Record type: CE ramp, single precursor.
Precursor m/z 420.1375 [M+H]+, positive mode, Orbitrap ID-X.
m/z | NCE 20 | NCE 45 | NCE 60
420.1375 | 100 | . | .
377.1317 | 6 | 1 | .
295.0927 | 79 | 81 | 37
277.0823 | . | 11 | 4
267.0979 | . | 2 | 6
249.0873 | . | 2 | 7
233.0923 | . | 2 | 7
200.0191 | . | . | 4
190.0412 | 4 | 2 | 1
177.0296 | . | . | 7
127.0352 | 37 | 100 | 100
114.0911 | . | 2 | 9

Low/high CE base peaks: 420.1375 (C20H20F2N3O5+) / 127.0352 (C7H5F2+).
fragments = 127.0352 C7H5F2+
formula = C20H19F2N3O5
class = Organoheterocyclic compounds > Pyridines and derivatives > Pyridinecarboxylic acids and derivatives
name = Dolutegravir
smiles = CC1CCOC2Cn3cc(C(=O)NCc4ccc(F)cc4F)c(=O)c(O)c3C(=O)N12
